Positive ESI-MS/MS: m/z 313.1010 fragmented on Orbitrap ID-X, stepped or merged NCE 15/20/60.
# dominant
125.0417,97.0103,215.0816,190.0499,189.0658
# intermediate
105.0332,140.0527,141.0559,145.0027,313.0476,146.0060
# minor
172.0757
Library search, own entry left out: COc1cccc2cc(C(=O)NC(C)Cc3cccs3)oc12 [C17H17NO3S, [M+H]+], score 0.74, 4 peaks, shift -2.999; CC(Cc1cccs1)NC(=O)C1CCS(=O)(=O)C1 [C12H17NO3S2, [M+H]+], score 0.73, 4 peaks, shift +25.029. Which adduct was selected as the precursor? [M+H]+. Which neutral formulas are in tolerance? C15H10F2N6 (+0.7 ppm), C17H16N2O2S (+1.5 ppm), C11H22Cl2N4S (-1.6 ppm), C9H20N4O4S2 (+3.6 ppm); 28 CHNOPSFCl formulas within 5 ppm. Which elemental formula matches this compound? C17H16N2O2S. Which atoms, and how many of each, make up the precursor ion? C17H17N2O2S+. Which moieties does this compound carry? amide, benzene ring, thiophene. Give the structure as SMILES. O=C(NC(C)Cc1cccs1)c1cc(-c2ccccc2)on1.
